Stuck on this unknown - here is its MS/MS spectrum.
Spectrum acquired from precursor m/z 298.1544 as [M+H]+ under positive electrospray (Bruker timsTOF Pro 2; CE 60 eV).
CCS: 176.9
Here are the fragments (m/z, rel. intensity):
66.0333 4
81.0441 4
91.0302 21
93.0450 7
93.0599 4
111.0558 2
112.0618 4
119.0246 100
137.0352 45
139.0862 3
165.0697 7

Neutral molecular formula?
C17H19N3O2
Top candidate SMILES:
CCn1cc(NC(=O)NC2Cc3ccccc3C2)ccc1=O
